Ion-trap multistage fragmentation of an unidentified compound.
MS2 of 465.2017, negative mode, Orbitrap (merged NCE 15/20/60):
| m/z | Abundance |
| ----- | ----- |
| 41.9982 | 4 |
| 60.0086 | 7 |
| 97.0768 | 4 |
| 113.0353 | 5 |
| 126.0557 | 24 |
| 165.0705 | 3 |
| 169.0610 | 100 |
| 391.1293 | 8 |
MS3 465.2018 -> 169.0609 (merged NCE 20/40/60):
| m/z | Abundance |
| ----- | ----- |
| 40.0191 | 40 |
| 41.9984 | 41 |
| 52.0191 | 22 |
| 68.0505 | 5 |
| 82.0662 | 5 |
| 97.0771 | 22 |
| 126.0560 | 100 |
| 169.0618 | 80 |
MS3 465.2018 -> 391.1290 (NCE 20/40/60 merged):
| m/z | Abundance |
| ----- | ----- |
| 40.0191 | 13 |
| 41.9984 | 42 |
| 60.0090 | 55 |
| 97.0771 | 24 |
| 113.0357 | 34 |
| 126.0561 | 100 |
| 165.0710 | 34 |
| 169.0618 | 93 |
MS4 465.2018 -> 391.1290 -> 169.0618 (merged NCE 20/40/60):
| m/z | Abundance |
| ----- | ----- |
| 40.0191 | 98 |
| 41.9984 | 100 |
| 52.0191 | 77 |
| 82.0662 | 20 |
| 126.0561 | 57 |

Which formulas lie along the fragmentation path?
C26H29N2O6- -(C19H20O3)-> C7H9N2O3-
C26H29N2O6- -(C4H10O)-> C22H19N2O5- -(C15H10O2)-> C7H9N2O3-
Question: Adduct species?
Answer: [M-H]-
Question: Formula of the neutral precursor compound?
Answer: C26H30N2O6
Question: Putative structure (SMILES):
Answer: CC(C)(C)OC(=O)NC1(C(=O)O)CCN(C(=O)OCC2c3ccccc3-c3ccccc32)CC1
